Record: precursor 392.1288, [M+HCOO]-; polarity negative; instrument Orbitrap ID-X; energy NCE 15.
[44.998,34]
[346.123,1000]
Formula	C17H21N3O3S
Precursor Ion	C18H22N3O5S-
Neutral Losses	CH2O2 (formic acid from the adduct) to 346.123
Smiles	CC1Cc2cc(S(=O)(=O)NC3CC(Cn4cccn4)C3)ccc2O1
